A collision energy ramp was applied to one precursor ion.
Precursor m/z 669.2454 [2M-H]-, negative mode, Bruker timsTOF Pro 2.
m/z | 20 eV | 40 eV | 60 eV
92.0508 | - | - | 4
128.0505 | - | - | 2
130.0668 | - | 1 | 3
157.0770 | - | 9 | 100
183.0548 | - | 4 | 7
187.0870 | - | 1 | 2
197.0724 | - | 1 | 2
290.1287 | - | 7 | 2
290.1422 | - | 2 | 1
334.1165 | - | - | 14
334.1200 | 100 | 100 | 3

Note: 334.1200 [C19H16N3O3-] is the top peak at low CE, replaced by 157.0770 [C10H9N2-] once the energy is high.
Question: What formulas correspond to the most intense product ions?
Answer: 334.1200 C19H16N3O3-; 157.0770 C10H9N2-
Question: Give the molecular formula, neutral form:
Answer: C19H17N3O3
Question: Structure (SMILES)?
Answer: c1ccc(-n2cc(CC(=O)NCc3ccc(C(=O)O)cc3)cn2)cc1
